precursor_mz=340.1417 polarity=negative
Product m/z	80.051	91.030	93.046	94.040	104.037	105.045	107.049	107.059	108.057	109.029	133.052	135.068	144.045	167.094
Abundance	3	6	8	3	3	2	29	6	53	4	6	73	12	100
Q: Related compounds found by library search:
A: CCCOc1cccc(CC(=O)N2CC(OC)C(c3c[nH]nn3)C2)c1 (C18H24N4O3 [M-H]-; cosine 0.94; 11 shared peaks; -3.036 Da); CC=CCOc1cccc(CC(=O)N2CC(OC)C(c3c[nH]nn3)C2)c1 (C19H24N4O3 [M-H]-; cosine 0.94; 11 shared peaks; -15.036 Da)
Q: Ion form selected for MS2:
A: [M-H]-
Q: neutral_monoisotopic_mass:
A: 341.1488
Q: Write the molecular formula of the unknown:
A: C17H19N5O3
Q: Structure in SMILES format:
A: O=C1c2ccccc2CN1CC(=O)N1CC(OC)C(c2c[nH]nn2)C1
Q: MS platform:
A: Bruker timsTOF Pro 2
Q: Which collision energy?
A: 60 eV
Q: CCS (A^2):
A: 178.9
